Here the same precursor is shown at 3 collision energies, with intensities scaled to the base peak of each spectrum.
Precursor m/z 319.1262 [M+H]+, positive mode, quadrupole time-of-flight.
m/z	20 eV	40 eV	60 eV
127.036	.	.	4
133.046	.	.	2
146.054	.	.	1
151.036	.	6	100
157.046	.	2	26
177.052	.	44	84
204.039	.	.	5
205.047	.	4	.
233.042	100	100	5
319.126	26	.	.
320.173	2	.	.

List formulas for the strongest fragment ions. 233.042 C13H7F2O2+; 177.052 C11H7F2+. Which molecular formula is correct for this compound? C17H16F2N2O2. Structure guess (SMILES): NC1CCN(C(=O)c2ccc(Oc3ccc(F)cc3F)cc2)C1.
